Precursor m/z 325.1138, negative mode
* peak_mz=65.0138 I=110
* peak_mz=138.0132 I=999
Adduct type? [M-H]-. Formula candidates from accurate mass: C17H18N4OS (+2.9 ppm), C13H24ClFN2O2S (-6.2 ppm), C12H18F4N4S (+6.9 ppm), C10H15FN10S (+7.6 ppm); 54 CHNOPSFCl formulas within 10 ppm. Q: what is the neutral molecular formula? C17H18N4OS. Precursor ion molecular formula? C17H17N4OS-. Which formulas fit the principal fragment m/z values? 138.0132 C5H4N3S-. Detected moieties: nitrile; urea; benzene ring. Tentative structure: Cc1ccccc1C1(NC(=O)Nc2snc(C)c2C#N)CCC1. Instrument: Bruker timsTOF Pro 2. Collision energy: 40 eV. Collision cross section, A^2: 192.7.
